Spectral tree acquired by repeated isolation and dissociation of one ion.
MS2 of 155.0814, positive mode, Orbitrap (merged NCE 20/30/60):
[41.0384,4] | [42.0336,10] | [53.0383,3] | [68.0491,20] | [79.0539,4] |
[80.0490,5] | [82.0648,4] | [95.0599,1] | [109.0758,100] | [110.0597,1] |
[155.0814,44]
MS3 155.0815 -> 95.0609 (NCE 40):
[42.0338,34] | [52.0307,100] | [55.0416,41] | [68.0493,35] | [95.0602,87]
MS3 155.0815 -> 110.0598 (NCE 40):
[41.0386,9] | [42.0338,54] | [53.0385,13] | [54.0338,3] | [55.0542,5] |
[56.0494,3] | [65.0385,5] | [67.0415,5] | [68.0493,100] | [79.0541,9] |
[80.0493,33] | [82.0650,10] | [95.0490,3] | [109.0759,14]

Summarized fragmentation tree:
C7H11N2O2+ -(C2H4O2)-> C5H7N2+
C7H11N2O2+ -(CH3NO)-> C6H8NO+
ADDUCT	[M+H]+
FORMULA	C7H10N2O2
SMILES	Cc1cc(C)n(CC(=O)O)n1
